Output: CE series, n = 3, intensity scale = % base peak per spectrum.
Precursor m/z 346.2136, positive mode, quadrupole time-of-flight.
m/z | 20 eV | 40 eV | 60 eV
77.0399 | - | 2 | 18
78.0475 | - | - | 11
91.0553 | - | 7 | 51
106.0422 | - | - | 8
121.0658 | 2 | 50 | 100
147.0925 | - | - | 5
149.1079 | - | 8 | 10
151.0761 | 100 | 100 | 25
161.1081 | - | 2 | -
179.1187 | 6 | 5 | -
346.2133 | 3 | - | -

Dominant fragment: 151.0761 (C9H11O2+) at low energy, 121.0658 (C8H9O+) at high energy.
Q: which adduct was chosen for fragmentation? [M+H]+
Annotate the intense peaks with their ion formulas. 151.0761 C9H11O2+, 149.1079 C9H13N2+, 121.0658 C8H9O+, 91.0553 C7H7+, 78.0475 C6H6+, 77.0399 C6H5+
Which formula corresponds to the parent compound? C19H27N3O3
What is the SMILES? COc1cc(OC)ccc1CNC(c1nccn1C)C1CCOCC1
